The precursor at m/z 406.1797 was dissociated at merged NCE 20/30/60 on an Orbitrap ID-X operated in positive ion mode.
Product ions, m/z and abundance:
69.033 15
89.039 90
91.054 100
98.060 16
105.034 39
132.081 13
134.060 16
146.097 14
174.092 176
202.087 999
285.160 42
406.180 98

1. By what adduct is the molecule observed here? [M+H]+
2. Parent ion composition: C20H28N3O4S+
3. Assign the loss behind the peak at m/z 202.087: C8H16N2O2S
4. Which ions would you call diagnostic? 105.034 = benzoyl, 91.054 = benzyl/tropylium
5. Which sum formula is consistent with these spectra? C20H27N3O4S
6. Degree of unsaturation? 9
7. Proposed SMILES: O=C1CCCN1Cc1ccc(C(=O)N2CCCC(N3CCCS3(=O)=O)C2)cc1
8. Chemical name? 2-(1-{4-[(2-oxopyrrolidin-1-yl)methyl]benzoyl}piperidin-3-yl)-1lambda6,2-thiazolidine-1,1-dione
